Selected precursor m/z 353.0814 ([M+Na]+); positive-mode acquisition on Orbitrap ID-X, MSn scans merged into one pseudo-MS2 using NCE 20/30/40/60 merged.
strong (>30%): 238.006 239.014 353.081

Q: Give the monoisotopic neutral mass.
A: 330.0926
Q: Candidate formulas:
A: C8H16F2N6O4S (0.0 ppm), C18H18O4S (-1.2 ppm), C19H19FS2 (+2.9 ppm), C11H15FN6O3S (+3.5 ppm), C10H17ClF6N2O (-3.6 ppm); 42 CHNOPSFCl formulas within 5 ppm
Q: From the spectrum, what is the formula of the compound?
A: C18H18O4S
Q: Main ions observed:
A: 239.014 C12H8NaO2S+; 238.006 C12H7NaO2S+
Q: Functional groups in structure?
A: ester; benzene ring; thiophene
Q: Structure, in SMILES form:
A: CCOC(=O)C(C)(C)Oc1cccc2c3ccccc3[s+]([O-])c12
